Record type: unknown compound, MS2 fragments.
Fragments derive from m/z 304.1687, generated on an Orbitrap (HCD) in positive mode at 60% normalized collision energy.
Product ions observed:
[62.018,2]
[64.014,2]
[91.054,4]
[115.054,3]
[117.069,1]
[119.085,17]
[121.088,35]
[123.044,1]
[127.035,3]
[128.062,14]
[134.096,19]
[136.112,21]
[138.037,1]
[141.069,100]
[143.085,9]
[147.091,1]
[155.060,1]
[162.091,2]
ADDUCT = [M+H]+
NEUTRAL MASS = 303.1623
FRAGMENTS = 143.085 C11H11+, 141.069 C11H9+, 136.112 C9H14N+, 134.096 C9H12N+, 128.062 C10H8+, 121.088 C8H11N+, 119.085 C9H11+, 91.054 C7H7+
FORMULA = C21H21NO
RDBE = 12
GROUPS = amide; benzene ring
SMILES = Cc1cc(C)c(NC(=O)Cc2cccc3ccccc23)c(C)c1
NAME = N-mesityl-2-(1-naphthyl)acetamide
